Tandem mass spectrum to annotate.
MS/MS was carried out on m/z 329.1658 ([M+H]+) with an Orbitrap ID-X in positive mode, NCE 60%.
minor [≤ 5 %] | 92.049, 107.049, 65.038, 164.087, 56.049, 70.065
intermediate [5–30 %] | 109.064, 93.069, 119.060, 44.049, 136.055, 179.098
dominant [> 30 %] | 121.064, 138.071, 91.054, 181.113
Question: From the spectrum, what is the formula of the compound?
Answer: C19H21FN2O2
Question: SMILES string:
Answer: COc1ccccc1CC(=O)N1CCN(c2ccc(F)cc2)CC1
